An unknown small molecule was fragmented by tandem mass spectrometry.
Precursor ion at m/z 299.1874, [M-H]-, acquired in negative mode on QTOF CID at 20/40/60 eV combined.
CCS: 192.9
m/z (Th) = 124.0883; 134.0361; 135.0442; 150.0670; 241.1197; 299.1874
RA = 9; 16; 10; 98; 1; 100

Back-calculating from [M-H]-, 299.1874 + 1.0073 yields a neutral mass of 300.1947 Da.
Accurate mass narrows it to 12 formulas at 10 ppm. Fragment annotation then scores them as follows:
C17H24N4O -1.1 ppm, 99%
C9H26ClFN8 -2.1 ppm, 92%
C12H24F4N4 +3.2 ppm, 86%
C10H21FN10 +4.0 ppm, 80%
C14H25FN4O2 -4.9 ppm, 87%
We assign C17H24N4O, which fits the MS/MS peaks best (-1.1 ppm; RDBE = 8).
What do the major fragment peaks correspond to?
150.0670 C7H8N3O-, loss of C10H15N
135.0442 C6H5N3O-, loss of C11H18N
134.0361 C6H4N3O-, loss of C11H19N
124.0883 C6H10N3-, loss of C11H13NO
The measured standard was 2-[ethyl(methyl)amino]-2-phenyl-N-[3-(propan-2-yl)-1H-pyrazol-5-yl]acetamide (C17H24N4O), SMILES CCN(C)C(C(=O)Nc1cc(C(C)C)n[nH]1)c1ccccc1.
